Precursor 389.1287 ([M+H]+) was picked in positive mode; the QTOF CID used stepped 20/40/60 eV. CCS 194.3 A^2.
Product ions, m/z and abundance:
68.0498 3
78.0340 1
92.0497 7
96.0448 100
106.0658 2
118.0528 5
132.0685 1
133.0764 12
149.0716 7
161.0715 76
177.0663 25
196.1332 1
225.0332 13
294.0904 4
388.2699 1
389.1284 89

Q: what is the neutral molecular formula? C18H20N4O4S. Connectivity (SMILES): c1ncccc1OC1CCN(S(=O)(=O)c2ccc3c(c2)n(C)c(=O)n3C)C1. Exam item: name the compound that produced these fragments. 1,3-dimethyl-5-{[3-(pyridin-3-yloxy)pyrrolidin-1-yl]sulfonyl}-2,3-dihydro-1H-1,3-benzodiazol-2-one.
